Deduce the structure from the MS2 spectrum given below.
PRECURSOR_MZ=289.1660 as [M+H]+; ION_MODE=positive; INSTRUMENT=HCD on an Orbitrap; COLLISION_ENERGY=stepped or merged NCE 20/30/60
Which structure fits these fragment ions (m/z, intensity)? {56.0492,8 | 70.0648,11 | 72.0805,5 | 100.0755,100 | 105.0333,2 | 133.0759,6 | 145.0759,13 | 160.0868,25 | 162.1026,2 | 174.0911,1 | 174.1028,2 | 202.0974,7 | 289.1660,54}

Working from [M+H]+: M = 289.1660 - 1.0073 = 288.1587 Da.
10 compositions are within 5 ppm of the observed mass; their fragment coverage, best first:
C15H20N4O2 +0.3 ppm, 100%
C10H20F4N4O +4.9 ppm, 72%
C12H21FN4O3 -3.6 ppm, 68%
C10H21ClN8 +3.3 ppm, 19%
Formula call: C15H20N4O2 | +0.3 ppm | RDBE 8
The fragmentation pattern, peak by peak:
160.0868 C9H10N3+, loss of C6H11NO2
145.0759 C9H9N2+, loss of C6H12N2O2
100.0755 C5H10NO+, loss of C10H11N3O; methylene-morpholinium
70.0648 C4H8N+, loss of C11H13N3O2
56.0492 C3H6N+, loss of C12H15N3O2
Here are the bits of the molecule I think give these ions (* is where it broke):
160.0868 *NCc1nc2ccccc2n1C
145.0759 *Cc1nc2ccccc2n1C
100.0755 *CN1CCOCC1
Formula C15H20N4O2 - structure c1(CNC(=O)CN2CCOCC2)nc2ccccc2n1C.
